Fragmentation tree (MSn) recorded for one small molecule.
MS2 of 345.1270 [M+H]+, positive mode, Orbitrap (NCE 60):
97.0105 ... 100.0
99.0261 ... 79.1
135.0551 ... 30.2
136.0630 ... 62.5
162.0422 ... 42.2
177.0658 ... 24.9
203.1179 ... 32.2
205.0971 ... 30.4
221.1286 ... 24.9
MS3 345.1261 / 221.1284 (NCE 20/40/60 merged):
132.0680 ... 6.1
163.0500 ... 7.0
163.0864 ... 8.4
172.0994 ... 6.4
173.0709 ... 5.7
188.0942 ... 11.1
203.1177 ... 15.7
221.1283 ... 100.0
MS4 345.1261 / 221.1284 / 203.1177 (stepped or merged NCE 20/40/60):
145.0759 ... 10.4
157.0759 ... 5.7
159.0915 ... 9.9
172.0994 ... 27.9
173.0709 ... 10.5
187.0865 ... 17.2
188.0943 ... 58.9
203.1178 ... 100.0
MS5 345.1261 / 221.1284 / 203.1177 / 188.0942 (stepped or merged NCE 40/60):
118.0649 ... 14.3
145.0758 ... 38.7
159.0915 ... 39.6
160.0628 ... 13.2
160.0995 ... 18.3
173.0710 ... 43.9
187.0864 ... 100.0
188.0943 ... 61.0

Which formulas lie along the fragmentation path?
C18H21N2O3S+, minus C6H4OS gives C12H17N2O2+, minus H2O gives C12H15N2O+, minus CH3 gives C11H12N2O+
Which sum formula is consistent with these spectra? C18H20N2O3S
Structure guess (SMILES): CN1C(=O)C(C)(C)COc2ccc(NC(=O)Cc3cccs3)cc21
